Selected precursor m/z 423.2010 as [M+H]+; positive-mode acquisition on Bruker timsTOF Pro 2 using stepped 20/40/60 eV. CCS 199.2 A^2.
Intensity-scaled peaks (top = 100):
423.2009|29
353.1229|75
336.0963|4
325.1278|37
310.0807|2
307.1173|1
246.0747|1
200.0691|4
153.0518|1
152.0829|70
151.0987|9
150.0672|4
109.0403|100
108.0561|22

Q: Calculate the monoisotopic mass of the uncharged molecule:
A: 422.1930
Q: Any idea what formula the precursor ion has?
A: C21H26F3N4O2+
Q: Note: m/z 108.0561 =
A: C5H6N3+
Q: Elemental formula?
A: C21H25F3N4O2
Q: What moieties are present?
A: amide, lactam, benzene ring, piperazine, pyrazole, trifluoromethyl
Q: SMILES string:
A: CCC(CC)n1nc(C)cc1C(=O)N1CCNC(=O)C1c1ccc(C(F)(F)F)cc1
